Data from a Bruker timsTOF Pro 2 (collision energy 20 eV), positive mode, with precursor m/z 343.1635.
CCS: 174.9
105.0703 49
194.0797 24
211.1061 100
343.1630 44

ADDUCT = [M+H]+
NEUTRAL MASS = 342.1555
FORMULA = C17H21F3N2O2
GROUPS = amide; benzene ring; piperidine; trifluoromethyl
SMILES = Cc1ccc(CC(=O)NCC2CCN(C(=O)C(F)(F)F)CC2)cc1
